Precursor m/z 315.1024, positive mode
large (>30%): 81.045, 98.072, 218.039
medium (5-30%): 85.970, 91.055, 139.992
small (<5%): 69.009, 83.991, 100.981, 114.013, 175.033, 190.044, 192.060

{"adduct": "[M+H]+", "neutral_mass": "314.0950", "formula": "C14H14N6OS", "precursor_ion": "C14H15N6OS+", "fragments": "218.039 C10H8N3OS+; 139.992 C4H2N3OS+; 98.072 C4H8N3+; 91.055 C7H7+; 81.045 C4H5N2+", "diagnostic_ions": "91.055 = benzyl/tropylium", "smiles": "O=C(NCc1cc[nH]n1)Nc1nnc(Cc2ccccc2)s1", "name": "1-(5-benzyl-1,3,4-thiadiazol-2-yl)-3-[(1H-pyrazol-3-yl)methyl]urea", "instrument": "Bruker timsTOF Pro 2", "collision_energy": "stepped 20/40/60 eV", "ccs": "173.7"}
